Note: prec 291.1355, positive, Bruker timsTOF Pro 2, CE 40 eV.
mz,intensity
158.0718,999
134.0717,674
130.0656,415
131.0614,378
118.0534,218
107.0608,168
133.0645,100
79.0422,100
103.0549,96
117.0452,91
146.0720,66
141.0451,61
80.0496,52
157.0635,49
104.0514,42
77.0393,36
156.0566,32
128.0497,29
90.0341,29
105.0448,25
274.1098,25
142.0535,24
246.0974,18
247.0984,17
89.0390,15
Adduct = [M+H]+
Neutral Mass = 290.1280
Formula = C16H14N6
Groups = aniline nitrogen, benzene ring, pyridine, pyrazole
Smiles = c1ccc(-c2n[nH]cc2CNc2ccc3[nH]ncc3c2)cn1
